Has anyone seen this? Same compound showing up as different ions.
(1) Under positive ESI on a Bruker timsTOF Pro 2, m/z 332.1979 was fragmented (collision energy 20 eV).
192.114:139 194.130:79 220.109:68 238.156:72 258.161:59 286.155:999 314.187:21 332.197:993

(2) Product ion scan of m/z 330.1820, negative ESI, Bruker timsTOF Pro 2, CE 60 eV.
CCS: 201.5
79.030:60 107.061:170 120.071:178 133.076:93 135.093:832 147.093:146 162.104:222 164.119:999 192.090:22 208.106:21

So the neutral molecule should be 331.1906 from 332.1979 as [M+H]+; 331.1893 from 330.1820 as [M-H]-.
1. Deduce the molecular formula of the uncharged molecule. C18H25N3O3
2. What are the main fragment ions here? from the [M+H]+ precursor, 286.155 C16H20N3O2+; 238.156 C12H20N3O2+; 220.109 C11H14N3O2+; 194.130 C10H16N3O+; 192.114 C10H14N3O+
3. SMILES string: [nH]1c(C2CCN(C(=O)C3CC=CC3)CC2)nc(C)c1C(=O)OCC
